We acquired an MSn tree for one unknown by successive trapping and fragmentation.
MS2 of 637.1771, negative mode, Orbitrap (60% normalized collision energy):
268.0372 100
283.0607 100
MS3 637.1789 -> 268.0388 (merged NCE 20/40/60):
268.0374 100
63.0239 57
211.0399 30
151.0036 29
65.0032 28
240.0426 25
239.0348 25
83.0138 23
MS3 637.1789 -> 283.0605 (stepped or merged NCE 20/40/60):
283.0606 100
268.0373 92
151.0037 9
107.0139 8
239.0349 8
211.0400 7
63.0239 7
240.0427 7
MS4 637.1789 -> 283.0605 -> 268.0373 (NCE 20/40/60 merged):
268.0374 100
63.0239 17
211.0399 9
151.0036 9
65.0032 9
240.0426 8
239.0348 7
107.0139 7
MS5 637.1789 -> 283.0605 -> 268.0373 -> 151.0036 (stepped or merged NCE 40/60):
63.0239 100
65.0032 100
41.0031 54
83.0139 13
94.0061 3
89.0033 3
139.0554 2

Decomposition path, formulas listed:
C29H33O16- -(C14H25O11)-> C15H8O5-
C29H33O16- -(C13H22O11)-> C16H11O5- -(CH3)-> C15H8O5-
Q: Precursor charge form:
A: [M+HCOO]-
Q: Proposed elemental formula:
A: C28H32O14
Q: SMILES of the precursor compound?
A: COc1ccc(-c2cc(=O)c3c(O)cc(OC4OC(COC5OC(C)C(O)C(O)C5O)C(O)C(O)C4O)cc3o2)cc1
Q: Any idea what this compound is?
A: Linarin
